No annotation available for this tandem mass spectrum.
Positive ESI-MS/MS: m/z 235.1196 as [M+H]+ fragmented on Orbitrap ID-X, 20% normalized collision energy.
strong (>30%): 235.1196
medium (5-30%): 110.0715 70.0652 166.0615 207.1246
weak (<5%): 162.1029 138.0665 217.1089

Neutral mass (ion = [M+H]+): 235.1196 - 1.0073 = 234.1123 Da.
The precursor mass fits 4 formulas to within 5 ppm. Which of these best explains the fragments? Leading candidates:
C8H15FN4O3 -2.1 ppm, 55%
C11H14N4O2 +2.8 ppm, 100%
C9H19N2O3P -4.3 ppm, 19%
Fragment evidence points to C11H14N4O2; deviation +2.8 ppm, 7 rings plus double bonds.
Assigned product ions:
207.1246 C10H15N4O+, loss of carbon monoxide (CO)
166.0615 C7H8N3O2+, loss of C4H7N
162.1029 C9H12N3+, loss of C2H3NO2
110.0715 C5H8N3+, loss of C6H7NO2; histidine immonium
70.0652 C4H8N+, loss of C7H7N3O2; pyrrolinium (proline/pyrrolidine immonium)
Matched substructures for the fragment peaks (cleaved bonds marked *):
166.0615 *C(=O)NC(Cc1cnc[nH]1)C(*)=O
110.0715 *NC(*)Cc1cnc[nH]1
70.0652 *C1CCCN1*
Identify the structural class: Carboxylic acids and derivatives / Amino acids, peptides, and analogues
Best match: Cyclo(his-pro) (C11H14N4O2), SMILES O=C1NC(Cc2cnc[nH]2)C(=O)N2CCCC12
WARNING: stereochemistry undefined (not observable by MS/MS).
